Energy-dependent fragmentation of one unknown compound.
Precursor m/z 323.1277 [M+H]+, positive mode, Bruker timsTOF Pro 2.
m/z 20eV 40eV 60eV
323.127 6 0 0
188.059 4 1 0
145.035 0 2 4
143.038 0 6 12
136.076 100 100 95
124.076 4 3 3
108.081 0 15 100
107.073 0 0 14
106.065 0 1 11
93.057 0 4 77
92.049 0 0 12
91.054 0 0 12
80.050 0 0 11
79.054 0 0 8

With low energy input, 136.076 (C8H10NO+) is the prominent product ion; with high energy input, 108.081 (C7H10N+) is.
- What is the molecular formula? C15H19ClN4O2
- SMILES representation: C(C(=O)NCc1c(C)cc(C)[nH]c1=O)n1nc(C)c(Cl)c1C
